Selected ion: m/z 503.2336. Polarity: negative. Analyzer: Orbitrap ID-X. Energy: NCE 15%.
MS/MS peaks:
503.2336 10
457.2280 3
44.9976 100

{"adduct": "[M+HCOO]-", "formula": "C24H34N4O3S", "smiles": "Cc1nn(-c2ccccc2)c(C)c1S(=O)(=O)N1CCC(C(=O)NC2CCCCCC2)CC1"}
